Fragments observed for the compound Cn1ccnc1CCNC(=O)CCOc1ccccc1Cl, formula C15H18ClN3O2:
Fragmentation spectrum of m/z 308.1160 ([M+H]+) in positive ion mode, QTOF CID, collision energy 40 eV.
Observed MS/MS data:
81.045 <2%>
96.069 <5%>
97.076 <10%>
108.068 <3%>
109.077 <100%>
126.103 <15%>
141.011 <5%>
